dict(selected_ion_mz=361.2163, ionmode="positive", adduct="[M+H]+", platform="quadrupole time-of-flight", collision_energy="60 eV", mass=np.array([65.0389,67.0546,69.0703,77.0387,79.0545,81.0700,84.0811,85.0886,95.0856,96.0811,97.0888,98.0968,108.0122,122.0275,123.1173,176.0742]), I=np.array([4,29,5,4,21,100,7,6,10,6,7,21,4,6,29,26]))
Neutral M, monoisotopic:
360.2083
Molecular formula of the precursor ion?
C17H33N2O4S+
Key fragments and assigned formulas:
123.1173 C9H15+, 81.0700 C6H9+, 67.0546 C5H7+
Determine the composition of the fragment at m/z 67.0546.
C5H7+
Proposed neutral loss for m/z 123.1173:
C8H18N2O4S
Anything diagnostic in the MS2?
84.0811 = tetrahydropyridinium (piperidine type)
Suggest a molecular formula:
C17H32N2O4S
Determine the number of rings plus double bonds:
3
List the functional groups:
amide, alcohol, sulfonamide, piperidine
Any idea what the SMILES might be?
CC(C)(C(=O)NCC1CCN(S(C)(=O)=O)CC1)C1CCC(O)CC1
